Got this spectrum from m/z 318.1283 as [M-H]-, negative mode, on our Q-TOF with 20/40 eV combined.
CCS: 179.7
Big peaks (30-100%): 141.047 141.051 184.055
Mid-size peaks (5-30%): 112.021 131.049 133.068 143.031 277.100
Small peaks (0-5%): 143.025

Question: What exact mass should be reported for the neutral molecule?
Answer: 319.1354
Question: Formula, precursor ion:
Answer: C16H20N3O2S-
Question: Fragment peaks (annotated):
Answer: 184.055 C7H10N3OS-; 141.051 C6H9N2S-; 141.047 C9H5N2-; 131.049 C9H7O-
Question: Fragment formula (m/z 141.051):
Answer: C6H9N2S-
Question: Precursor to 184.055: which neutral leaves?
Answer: C9H10O
Question: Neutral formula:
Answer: C16H21N3O2S
Question: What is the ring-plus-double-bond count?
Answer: 8
Question: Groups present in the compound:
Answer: alcohol; urea; benzene ring; thiazole
Question: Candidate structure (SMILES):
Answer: Cc1nc(C)c(CNC(=O)NC(CO)Cc2ccccc2)s1
